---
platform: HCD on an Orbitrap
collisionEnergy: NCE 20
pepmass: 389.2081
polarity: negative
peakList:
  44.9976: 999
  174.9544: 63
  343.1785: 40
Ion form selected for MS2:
[M+HCOO]-
Write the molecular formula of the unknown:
C20H28N2O3
Compound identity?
4-[(1-BUTANOYLPIPERIDIN-3-YL)METHOXY]-N-CYCLOPROPYLBENZAMIDE
Best-matching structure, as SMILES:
CCCC(=O)N1CCCC(COc2ccc(C(=O)NC3CC3)cc2)C1
